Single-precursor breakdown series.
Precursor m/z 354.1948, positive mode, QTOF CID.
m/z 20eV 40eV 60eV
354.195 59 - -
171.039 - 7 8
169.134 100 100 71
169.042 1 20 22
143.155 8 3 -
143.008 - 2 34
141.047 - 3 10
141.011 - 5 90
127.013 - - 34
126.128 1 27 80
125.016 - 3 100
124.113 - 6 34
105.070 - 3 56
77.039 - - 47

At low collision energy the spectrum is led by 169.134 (C9H17N2O+); at high energy, 125.016 (C7H6Cl+) takes over.
ADDUCT	[M+H]+
FRAGMENTS	169.134 C9H17N2O+, 169.042 C9H10ClO+, 141.011 C7H6ClO+, 126.128 C8H16N+, 125.016 C7H6Cl+, 124.113 C8H14N+, 105.070 C8H9+, 77.039 C6H5+
FORMULA	C18H28ClN3O2
SMILES	CCOc1cc(Cl)ccc1CNC(=O)NCC1CCCCN(C)C1
